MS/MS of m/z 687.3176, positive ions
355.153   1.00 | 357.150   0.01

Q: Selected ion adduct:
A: [2M+Na]+
Q: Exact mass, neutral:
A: 332.1637
Q: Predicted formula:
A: C20H20N4O
Q: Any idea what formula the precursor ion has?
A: C40H40N8NaO2+
Q: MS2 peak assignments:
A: 355.153 C20H20N4NaO+
Q: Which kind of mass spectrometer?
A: Bruker timsTOF Pro 2
Q: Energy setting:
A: 40 eV
Q: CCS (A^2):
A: 255.0
